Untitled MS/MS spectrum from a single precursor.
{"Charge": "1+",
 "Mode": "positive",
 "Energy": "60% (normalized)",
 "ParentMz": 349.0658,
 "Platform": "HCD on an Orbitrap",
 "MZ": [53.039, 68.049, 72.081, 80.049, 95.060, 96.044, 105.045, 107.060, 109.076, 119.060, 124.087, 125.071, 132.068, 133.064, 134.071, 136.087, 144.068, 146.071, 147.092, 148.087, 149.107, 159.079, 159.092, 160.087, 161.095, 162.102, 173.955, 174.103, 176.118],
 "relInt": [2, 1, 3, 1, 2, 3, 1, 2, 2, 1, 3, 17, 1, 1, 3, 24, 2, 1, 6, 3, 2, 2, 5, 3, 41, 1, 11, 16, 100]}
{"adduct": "[M+H]+", "formula": "C15H17BrN4O", "smiles": "CCc1cnc(N2CCC(Oc3ccncc3Br)C2)nc1"}
